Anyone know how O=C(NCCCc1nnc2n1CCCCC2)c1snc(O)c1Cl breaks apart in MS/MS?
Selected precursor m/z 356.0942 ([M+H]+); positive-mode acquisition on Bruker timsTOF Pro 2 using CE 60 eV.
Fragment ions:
+ up to 5%	95.0487	110.0720	149.0950	162.1033	163.1105	164.1180
++ 5 to 30%	90.9411	108.0560	118.9357	150.1030	221.1403
+++ over 30%	122.0718	123.0793	136.0876	161.9416	178.1344
